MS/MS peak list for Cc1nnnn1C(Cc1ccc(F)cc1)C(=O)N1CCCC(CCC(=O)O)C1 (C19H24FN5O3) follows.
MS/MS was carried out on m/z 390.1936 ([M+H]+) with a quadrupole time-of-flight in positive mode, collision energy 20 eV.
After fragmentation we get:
Peak m/z,height
96.081,69
140.107,999
156.102,462
177.082,184
253.143,285
278.156,93
305.167,83
306.150,180
331.146,149
334.193,394
362.188,223
390.194,95
